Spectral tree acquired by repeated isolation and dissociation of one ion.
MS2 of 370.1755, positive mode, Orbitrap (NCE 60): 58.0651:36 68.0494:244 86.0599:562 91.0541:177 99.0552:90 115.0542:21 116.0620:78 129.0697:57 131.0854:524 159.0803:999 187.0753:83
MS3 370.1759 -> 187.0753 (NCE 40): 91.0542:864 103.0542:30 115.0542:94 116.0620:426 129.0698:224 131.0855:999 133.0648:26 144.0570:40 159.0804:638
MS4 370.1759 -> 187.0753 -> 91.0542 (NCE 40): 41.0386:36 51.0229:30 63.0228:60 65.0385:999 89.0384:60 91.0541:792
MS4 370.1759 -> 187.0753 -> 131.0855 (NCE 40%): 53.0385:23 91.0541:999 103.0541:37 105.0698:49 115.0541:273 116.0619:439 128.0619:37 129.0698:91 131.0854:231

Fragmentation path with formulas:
C20H24N3O4+ -(C8H13N3O2)-> C12H11O2+ -(C2O2)-> C10H11+
ADDUCT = [M+H]+
FORMULA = C20H23N3O4
SMILES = CCc1nnc(C2CC(O)CN2C(=O)Cc2coc3cc(C)c(C)cc23)o1
